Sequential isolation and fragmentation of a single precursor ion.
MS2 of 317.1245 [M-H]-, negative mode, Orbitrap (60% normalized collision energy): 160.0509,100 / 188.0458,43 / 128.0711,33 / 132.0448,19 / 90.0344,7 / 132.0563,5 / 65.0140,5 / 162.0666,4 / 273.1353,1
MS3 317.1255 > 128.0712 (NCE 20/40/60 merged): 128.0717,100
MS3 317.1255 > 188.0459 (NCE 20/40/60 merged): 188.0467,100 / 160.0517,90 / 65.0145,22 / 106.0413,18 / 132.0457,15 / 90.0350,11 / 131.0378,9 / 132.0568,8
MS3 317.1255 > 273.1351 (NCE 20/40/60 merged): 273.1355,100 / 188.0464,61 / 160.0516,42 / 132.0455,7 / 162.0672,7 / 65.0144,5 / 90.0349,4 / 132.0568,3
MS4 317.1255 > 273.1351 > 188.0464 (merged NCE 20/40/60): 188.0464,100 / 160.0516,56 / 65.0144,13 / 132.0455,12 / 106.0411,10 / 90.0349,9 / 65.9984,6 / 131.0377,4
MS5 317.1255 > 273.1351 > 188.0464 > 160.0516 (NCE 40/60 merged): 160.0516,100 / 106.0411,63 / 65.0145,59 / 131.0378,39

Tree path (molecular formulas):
C15H17N4O4- -(C9H7N3O2)-> C6H10NO2-
C15H17N4O4- -(C6H11NO2)-> C9H6N3O2-
C15H17N4O4- -(CO2)-> C14H17N4O2- -(C5H11N)-> C9H6N3O2- -(CO)-> C8H6N3O-
1. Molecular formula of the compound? C15H18N4O4
2. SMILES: c1(C)nc2cc[nH]n2c(=O)c1CC(=O)N1CCCC(C(=O)O)C1
